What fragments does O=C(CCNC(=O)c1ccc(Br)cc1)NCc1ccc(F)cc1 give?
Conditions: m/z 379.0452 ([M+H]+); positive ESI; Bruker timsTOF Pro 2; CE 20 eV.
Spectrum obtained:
109.045|151 [C7H6F+], 180.083|96 [C10H11FNO+], 182.945|211, 211.971|128, 253.982|999 [C10H9BrNO2+], 379.045|105 [C17H17BrFN2O2+]
